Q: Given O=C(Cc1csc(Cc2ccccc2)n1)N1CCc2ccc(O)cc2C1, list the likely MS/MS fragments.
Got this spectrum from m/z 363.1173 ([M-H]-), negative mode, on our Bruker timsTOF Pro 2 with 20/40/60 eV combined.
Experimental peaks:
116.0508 | 0.39 = C8H6N- / 119.0506 | 0.10 = C8H7O- / 146.0615 | 0.10 = C9H8NO- / 148.0767 | 0.05 = C9H10NO- / 184.0767 | 0.04 / 188.0536 | 0.06 = C11H10NS- / 212.0718 | 0.15 / 214.0330 | 0.11 = C12H8NOS- / 246.0592 | 0.14 / 363.1172 | 1.00 = C21H19N2O2S-
CCS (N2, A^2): 181.4
